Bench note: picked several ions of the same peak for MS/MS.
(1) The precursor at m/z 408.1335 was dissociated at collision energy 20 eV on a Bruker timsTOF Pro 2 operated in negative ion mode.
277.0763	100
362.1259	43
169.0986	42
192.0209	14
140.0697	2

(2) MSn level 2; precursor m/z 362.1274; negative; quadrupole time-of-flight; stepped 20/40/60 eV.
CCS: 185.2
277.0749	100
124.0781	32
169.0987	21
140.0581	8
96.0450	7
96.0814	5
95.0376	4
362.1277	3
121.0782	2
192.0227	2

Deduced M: 363.1353 from 408.1335 as [M+HCOO]-; 363.1347 from 362.1274 as [M-H]-.
FORMULA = C18H22ClN3O3
FRAGMENTS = from the [M+HCOO]- precursor, 362.1259 C18H21ClN3O3-; 277.0763 C14H14ClN2O2-; 169.0986 C8H13N2O2-
SMILES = CCN(CC(=O)NC(C)C)C(=O)c1c(-c2ccccc2Cl)noc1C
